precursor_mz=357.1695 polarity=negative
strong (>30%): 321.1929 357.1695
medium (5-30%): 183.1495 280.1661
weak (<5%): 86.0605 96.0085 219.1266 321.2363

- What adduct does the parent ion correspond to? [M+Cl]-
- What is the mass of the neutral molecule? 322.2005
- What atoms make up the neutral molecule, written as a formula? C16H26N4O3
- Determine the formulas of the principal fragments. 321.1929 C16H25N4O3-, 280.1661 C14H22N3O3-, 183.1495 C10H19N2O-, 86.0605 C4H8NO-
- Any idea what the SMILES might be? Cc1noc(C)c1NC(=O)N1CCCC(CNC(=O)C(C)C)C1
- Exam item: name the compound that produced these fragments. N-(3,5-dimethyl-1,2-oxazol-4-yl)-3-[(2-methylpropanamido)methyl]piperidine-1-carboxamide
- Instrument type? Orbitrap ID-X
- CE: stepped or merged NCE 15/20/60
